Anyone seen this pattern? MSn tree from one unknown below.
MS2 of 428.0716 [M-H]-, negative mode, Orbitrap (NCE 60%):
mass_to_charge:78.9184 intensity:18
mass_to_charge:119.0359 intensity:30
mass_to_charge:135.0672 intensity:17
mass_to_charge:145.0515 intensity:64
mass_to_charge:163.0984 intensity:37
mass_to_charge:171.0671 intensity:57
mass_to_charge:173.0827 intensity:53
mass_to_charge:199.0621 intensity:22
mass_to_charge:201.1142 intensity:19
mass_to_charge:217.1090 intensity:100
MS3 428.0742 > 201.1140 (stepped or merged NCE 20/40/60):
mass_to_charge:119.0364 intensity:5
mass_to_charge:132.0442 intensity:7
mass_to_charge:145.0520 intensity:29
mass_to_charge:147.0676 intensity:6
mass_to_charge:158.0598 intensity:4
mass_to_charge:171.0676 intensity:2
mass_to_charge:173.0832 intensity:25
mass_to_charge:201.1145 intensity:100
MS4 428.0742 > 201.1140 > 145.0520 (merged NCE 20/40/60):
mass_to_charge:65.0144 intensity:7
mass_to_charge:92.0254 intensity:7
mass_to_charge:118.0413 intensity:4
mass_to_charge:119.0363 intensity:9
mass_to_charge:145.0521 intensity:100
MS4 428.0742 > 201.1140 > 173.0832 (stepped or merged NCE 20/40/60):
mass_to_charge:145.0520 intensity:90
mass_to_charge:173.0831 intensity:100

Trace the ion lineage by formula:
C19H19BrN5O2- -(C8H6BrNO2)-> C11H13N4- -(C4H8)-> C7H5N4-
C19H19BrN5O2- -(C8H6BrNO2)-> C11H13N4- -(C2H4)-> C9H9N4-
1. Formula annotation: C19H20BrN5O2
2. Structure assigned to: 1-(3-bromophenyl)-5-oxo-N-[4-(pyrrolidin-1-yl)pyrimidin-5-yl]pyrrolidine-3-carboxamide
3. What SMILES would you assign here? O=C(Nc1cncnc1N1CCCC1)C1CC(=O)N(c2cccc(Br)c2)C1
